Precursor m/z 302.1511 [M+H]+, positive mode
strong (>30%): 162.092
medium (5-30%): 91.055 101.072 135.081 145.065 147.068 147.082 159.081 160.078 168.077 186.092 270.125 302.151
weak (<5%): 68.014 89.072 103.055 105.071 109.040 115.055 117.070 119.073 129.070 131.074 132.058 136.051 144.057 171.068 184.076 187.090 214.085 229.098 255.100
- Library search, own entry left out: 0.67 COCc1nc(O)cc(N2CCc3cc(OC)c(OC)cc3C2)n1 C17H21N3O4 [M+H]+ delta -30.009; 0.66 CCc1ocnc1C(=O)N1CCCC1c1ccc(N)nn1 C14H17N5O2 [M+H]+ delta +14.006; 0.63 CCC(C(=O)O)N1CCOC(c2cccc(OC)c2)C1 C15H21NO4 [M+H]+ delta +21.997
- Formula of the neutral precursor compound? C16H19N3O3
- What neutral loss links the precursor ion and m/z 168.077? C9H10O
- Signature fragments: 91.055 = benzyl/tropylium
- Putative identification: 6-(7-methoxy-1,2,3,4-tetrahydroisoquinolin-2-yl)-2-(methoxymethyl)pyrimidin-4-ol
- Translate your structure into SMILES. COCc1nc(O)cc(N2CCc3ccc(OC)cc3C2)n1
- Instrument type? Bruker timsTOF Pro 2
- CE: 40 eV
